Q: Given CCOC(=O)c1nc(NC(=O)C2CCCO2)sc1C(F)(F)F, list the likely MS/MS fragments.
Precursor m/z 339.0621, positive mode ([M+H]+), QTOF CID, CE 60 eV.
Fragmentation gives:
71.0492=66.7 C4H7O+|112.9671=35.7|119.9715=2.6|139.9783=33.6|
146.9817=2.4 C4HF2N2S+|166.9890=100.0 C4H2F3N2S+|168.9845=4.5|192.9677=5.1 C5F3N2OS+|
194.9843=34.3 C5H2F3N2OS+
CCS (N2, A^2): 169.0
